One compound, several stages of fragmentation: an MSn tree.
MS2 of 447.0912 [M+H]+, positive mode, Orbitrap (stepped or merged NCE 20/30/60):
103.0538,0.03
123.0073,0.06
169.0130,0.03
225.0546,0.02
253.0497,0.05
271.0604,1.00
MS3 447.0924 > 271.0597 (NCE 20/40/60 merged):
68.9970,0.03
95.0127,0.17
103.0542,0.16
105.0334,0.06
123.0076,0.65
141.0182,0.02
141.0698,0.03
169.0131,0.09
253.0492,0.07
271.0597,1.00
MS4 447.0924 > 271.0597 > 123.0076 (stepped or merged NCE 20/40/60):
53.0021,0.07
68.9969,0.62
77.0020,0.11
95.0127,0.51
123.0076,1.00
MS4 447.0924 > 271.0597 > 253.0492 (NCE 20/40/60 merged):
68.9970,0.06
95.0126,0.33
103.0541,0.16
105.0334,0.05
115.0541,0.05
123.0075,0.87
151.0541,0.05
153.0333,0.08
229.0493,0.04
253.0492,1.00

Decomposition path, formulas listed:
C21H19O11+ -(C6H8O6)-> C15H11O5+ -(C9H8O2)-> C6H3O3+
C21H19O11+ -(C6H8O6)-> C15H11O5+ -(H2O)-> C15H9O4+
Composition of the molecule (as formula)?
C21H18O11
Translate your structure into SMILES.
O=C(O)C1OC(Oc2cc3oc(-c4ccccc4)cc(=O)c3c(O)c2O)C(O)C(O)C1O
Library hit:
Baicalin
Primary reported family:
Lamiaceae
